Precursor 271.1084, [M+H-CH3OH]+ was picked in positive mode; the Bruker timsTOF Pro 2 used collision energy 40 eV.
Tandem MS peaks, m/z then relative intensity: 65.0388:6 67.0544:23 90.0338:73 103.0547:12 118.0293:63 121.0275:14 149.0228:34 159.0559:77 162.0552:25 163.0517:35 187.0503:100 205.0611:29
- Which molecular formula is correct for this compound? C16H18N2O4
- In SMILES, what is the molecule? COC1CCCC1OC(=O)c1cccc(-c2nnc(C)o2)c1
